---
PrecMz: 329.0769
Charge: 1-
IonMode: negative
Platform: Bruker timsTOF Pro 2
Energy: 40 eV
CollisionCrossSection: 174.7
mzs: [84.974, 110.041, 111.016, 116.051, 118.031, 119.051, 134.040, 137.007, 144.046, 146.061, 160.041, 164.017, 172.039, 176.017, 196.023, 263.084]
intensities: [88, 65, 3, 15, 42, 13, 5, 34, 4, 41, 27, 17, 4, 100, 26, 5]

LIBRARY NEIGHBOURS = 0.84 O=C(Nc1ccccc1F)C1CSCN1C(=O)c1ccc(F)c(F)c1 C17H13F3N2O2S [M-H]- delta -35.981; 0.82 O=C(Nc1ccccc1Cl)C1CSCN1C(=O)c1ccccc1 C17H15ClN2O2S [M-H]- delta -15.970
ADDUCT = [M-H]-
FORMULA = C17H15FN2O2S
SMILES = O=C(Nc1ccccc1F)C1CSCN1C(=O)c1ccccc1
NAME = 3-benzoyl-N-(2-fluorophenyl)-1,3-thiazolidine-4-carboxamide
